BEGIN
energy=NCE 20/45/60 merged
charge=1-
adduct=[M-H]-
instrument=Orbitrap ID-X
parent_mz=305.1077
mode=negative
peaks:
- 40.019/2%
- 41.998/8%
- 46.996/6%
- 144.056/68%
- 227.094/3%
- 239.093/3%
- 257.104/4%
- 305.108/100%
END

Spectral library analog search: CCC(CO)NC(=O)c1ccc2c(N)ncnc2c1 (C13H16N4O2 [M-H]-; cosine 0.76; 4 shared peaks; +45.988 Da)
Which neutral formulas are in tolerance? C14H18N4O2S (-0.2 ppm), C12H12F2N8 (-1.1 ppm), C11H22ClF3N2S (+1.8 ppm), C10H21ClF2N2O4 (-2.7 ppm); 22 CHNOPSFCl formulas within 5 ppm
Composition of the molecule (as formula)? C14H18N4O2S
Diagnostic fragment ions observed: 41.998 = cyanate
Chemical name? N-)1-hydroxy-4-(methylsulfanyl)butan-2-yl(-3-(pyridin-2-yl)-1H-pyrazole-5-carboxamide
Proposed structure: CSCCC(CO)NC(=O)c1cc(-c2ccccn2)n[nH]1
